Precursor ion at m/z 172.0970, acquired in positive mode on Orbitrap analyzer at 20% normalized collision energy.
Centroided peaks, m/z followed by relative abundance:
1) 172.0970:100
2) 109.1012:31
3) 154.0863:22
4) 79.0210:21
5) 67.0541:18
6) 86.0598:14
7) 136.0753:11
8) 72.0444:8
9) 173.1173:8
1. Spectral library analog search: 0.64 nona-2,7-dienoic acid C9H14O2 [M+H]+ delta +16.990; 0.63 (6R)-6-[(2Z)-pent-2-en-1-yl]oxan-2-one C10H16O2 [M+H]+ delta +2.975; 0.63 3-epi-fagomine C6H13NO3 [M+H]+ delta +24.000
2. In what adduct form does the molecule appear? [M+H-H2O]+
3. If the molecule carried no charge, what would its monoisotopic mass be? 189.1001
4. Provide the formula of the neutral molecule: C8H15NO4
5. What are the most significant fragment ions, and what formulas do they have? 154.0863 C8H12NO2+; 136.0753 C8H10NO+; 86.0598 C4H8NO+; 72.0444 C3H6NO+; 67.0541 C5H7+
6. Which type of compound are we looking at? Indolizidines
7. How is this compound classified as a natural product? Alkaloids > Lysine alkaloids > Indolizidine alkaloids
8. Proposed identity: castanospermine
9. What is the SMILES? OC1CN2CCC(O)C2C(O)C1O
